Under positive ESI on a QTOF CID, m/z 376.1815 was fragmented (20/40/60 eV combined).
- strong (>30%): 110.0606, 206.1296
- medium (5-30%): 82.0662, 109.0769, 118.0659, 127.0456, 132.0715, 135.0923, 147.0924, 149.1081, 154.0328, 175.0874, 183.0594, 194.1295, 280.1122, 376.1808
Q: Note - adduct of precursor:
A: [M+H]+
Q: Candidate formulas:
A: C17H30ClN3O2S (-1.3 ppm), C12H24F3N5O5 (+3.4 ppm), C18H25N5O2S (+3.5 ppm), C13H30ClN3O7 (-8.0 ppm); 71 CHNOPSFCl formulas within 10 ppm
Q: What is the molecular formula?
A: C18H25N5O2S
Q: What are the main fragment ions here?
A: 206.1296 C11H16N3O+, 175.0874 C10H11N2O+, 110.0606 C6H8NO+
Q: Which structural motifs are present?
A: amide, lactam, pyrazole, thiazole
Q: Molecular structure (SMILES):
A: c1(CC(=O)NCC2CC(=O)N(C)C2c2cnn(C)c2C)sc(C)nc1C
